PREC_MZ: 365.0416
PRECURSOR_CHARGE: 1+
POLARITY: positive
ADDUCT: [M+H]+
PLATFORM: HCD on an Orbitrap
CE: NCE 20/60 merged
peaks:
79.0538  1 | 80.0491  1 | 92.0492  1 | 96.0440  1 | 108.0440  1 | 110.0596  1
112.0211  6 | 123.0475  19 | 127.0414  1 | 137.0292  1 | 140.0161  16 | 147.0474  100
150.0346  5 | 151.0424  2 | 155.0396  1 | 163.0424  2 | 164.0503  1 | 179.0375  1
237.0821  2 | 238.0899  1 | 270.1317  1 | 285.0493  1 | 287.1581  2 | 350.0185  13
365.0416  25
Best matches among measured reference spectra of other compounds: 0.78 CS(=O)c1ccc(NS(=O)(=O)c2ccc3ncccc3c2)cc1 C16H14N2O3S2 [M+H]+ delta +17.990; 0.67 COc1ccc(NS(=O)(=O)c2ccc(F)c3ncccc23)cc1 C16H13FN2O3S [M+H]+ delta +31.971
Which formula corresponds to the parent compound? C16H13FN2O3S2
Top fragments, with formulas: 350.0185 C15H11FN2O3S2+, 140.0161 C6H6NOS+, 112.0211 C5H6NS+
Structure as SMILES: C[S+]([O-])c1cccc(NS(=O)(=O)c2ccc(F)c3ncccc23)c1
